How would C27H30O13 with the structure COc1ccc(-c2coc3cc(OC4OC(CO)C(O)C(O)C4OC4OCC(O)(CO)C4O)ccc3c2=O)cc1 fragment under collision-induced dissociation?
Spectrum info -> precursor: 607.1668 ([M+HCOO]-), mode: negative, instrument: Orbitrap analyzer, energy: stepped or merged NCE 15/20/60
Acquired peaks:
{"ms2": [[252.042, 67], [267.065, 100], [293.086, 4]]}
